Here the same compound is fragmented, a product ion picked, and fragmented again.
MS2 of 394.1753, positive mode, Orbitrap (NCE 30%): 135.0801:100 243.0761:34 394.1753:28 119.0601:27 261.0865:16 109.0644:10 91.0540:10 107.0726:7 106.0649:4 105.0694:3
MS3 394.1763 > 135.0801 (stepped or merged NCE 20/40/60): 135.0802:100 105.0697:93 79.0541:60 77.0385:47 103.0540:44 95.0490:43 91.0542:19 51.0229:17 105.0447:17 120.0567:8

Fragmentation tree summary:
C22H24N3O4+ -(C13H13N3O3)-> C9H11O+
Q: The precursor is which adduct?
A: [M+H]+
Q: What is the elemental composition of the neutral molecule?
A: C22H23N3O4
Q: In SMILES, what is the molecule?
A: COc1ccccc1CCNC(=O)c1nn(-c2ccccc2C)c(=O)cc1OC
